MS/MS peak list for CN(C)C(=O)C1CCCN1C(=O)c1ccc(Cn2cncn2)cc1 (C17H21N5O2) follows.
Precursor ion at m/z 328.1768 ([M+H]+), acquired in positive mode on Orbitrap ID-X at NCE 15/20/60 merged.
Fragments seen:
mass/charge,relative abundance,assignment
89.0382,26,C7H5+
104.0491,25,C7H6N+
105.0332,20,C7H5O+
131.0601,11,
158.0710,12,C9H8N3+
159.0550,2,
186.0662,82,C10H8N3O+
255.1243,100,C14H15N4O+
283.1195,36,C15H15N4O2+
